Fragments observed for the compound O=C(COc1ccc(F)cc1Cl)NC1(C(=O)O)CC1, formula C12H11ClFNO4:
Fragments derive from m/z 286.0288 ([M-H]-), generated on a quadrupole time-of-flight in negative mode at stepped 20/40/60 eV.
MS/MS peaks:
strong (>30%): 144.9859 [C6H3ClFO-]
medium (5-30%): 109.0091 [C6H2FO-] 140.0347 [C6H6NO3-]
weak (<5%): 89.0031 [C6HO-]
Ion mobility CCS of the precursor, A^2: 248.1
